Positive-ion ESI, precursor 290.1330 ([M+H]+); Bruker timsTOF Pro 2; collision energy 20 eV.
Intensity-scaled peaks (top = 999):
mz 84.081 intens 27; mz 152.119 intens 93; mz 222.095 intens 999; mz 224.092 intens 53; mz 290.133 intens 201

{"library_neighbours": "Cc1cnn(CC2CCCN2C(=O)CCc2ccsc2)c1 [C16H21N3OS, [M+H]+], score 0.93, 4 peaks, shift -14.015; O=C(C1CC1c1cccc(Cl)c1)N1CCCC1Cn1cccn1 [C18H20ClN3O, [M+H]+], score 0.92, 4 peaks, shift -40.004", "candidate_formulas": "C12H17F6N (-2.8 ppm), C15H19N3OS (+2.9 ppm), C14H24ClNOS (-3.4 ppm), C9H22Cl2FN5 (+7.2 ppm); 27 CHNOPSFCl formulas within 10 ppm", "formula": "C15H19N3OS", "fragments": "222.095 C12H16NOS+; 152.119 C8H14N3+", "smiles": "O=C(CCc1ccsc1)N1CCCC1Cn1cccn1"}
